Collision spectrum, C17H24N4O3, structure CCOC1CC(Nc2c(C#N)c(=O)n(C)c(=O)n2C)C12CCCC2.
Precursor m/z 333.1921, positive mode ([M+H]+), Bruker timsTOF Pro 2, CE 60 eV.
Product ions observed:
79.054 (1.00) 77.039 (0.52) 91.054 (0.40) 81.070 (0.12) 105.070 (0.07) 82.029 (0.06) 107.086 (0.06) 107.024 (0.05) 181.072 (0.04)
CCS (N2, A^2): 179.8
